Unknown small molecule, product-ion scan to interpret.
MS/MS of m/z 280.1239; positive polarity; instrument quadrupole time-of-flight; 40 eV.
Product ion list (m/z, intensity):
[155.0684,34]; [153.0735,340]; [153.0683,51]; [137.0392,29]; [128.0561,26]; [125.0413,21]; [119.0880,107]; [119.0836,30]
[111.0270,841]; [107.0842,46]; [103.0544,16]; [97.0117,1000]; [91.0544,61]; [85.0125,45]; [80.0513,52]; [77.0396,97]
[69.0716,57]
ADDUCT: [M+H]+
FORMULA: C12H17N5OS
SMILES: CC(C)(C)C(NC(=O)Cn1cnnn1)c1cccs1
